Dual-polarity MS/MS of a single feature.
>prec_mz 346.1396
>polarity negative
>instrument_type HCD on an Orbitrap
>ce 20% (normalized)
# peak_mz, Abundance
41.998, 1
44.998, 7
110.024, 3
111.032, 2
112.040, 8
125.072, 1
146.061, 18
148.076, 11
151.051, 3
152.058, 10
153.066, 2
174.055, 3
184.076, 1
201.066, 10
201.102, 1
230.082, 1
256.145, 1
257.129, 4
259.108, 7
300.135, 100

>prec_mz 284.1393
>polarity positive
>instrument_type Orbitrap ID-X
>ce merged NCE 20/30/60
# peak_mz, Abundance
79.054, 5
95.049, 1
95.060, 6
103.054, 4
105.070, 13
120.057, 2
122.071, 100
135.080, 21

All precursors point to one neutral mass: 301.1414 from 346.1396 as [M+HCOO]-; 301.1426 from 284.1393 as [M+H-H2O]+.
Formula: C16H19N3O3
Fragments: from the [M+HCOO]- precursor, 300.135 C16H18N3O3-; 259.108 C14H15N2O3-; 152.058 C7H8N2O2-; 148.076 C9H10NO-; 146.061 C9H8NO-
Smiles: CCc1onc(C)c1NC(=O)N1CCc2ccc(O)cc2C1
